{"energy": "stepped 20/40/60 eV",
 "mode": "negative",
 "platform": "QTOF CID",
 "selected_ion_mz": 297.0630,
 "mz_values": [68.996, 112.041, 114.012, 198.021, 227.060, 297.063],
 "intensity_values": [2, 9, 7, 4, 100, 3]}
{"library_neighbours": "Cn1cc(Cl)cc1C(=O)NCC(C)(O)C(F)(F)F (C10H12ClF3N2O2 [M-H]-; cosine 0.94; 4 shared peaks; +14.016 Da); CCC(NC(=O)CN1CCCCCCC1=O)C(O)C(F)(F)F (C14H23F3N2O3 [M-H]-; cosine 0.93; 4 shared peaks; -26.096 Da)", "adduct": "[M-H]-", "candidate_formulas": "C11H14ClF3N2O2 (+2.3 ppm), C7H7F5N8 (-3.7 ppm), C12H7FN8O (-8.1 ppm), C10H16ClFN2O5 (-9.7 ppm); 50 CHNOPSFCl formulas within 10 ppm", "formula": "C11H14ClF3N2O2", "fragments": "227.060 C10H12ClN2O2-, 198.021 C8H7ClN2O2-, 114.012 C5H5ClN-, 112.041 C5H6NO2-", "smiles": "CCC(NC(=O)c1cc(Cl)cn1C)C(O)C(F)(F)F"}
